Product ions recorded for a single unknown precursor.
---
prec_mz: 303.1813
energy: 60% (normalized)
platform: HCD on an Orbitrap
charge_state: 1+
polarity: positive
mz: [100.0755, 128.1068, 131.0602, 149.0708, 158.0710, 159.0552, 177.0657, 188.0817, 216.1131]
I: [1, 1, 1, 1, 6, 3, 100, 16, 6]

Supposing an [M+H]+ ion, M works out to 303.1813 - 1.0073 = 302.1740 Da.
Formula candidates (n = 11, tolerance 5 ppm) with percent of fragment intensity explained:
C16H22N4O2 -0.8 ppm, 100%
C11H23ClN8 +2.0 ppm, 93%
C9H22N10S -3.1 ppm, 74%
Peak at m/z 100.0755: consistent with C5H10NO+ from C16H22N4O2, impossible for C11H23ClN8.
The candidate C16H22N4O2 wins on explained fragment intensity; error -0.8 ppm, RDBE 8.
Top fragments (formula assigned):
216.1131 C12H14N3O+, loss of morpholine (C4H9NO)
188.0817 C10H10N3O+, loss of C6H13NO
158.0710 C9H8N3+, loss of C7H15NO2
Give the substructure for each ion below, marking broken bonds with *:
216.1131 *CCCNC(=O)c1cn2ccc(C)cc2n1
188.0817 *CNC(=O)c1cn2ccc(C)cc2n1
Compound: Cc1ccn2cc(C(=O)NCCCN3CCOCC3)nc2c1; Formula: C16H22N4O2
